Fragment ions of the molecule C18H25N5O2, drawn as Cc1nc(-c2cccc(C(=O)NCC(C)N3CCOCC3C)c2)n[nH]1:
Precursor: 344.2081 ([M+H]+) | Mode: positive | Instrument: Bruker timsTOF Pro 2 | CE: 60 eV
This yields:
mz	Relative
90.035	7
103.055	3
117.045	13
131.061	5
158.072	100
160.087	2
186.067	27
